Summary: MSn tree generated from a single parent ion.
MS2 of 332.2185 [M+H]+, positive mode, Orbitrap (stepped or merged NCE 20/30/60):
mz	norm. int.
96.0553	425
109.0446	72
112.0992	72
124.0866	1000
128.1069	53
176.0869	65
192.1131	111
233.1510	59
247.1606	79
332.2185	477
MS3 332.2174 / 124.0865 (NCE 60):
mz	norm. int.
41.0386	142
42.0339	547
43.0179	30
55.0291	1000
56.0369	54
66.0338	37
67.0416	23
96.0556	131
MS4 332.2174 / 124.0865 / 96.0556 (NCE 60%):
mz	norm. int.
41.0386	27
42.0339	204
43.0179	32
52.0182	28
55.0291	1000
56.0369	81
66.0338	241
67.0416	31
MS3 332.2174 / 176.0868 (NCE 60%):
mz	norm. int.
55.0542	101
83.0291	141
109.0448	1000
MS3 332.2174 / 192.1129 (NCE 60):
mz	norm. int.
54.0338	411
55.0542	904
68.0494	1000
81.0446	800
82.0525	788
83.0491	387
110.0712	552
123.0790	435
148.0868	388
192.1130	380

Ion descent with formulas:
C16H26N7O+, minus C10H16N4O gives C6H10N3+, minus C2H4 gives C4H6N3+
C16H26N7O+, minus C6H12N4 gives C10H14N3O+
- Which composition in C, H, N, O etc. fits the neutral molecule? C16H25N7O
- Which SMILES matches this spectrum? CCn1nc(C)c(CNCC2CCC(c3nc(C4CC4)n[nH]3)O2)n1
